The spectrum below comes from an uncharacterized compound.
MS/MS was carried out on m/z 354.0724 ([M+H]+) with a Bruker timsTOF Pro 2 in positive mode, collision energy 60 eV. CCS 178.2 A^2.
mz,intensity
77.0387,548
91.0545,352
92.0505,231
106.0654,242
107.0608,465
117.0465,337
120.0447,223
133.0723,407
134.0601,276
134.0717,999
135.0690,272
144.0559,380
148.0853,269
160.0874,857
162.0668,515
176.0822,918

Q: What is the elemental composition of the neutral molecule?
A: C15H13F2N3O3S
Q: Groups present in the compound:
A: aniline nitrogen; sulfonamide; benzene ring; furan; pyrazole; aryl fluoride
Q: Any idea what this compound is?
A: 2,5-difluoro-N-[4-methyl-3-(5-methylfuran-2-yl)-1H-pyrazol-5-yl]benzene-1-sulfonamide
Q: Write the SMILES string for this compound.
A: Cc1ccc(-c2n[nH]c(NS(=O)(=O)c3cc(F)ccc3F)c2C)o1
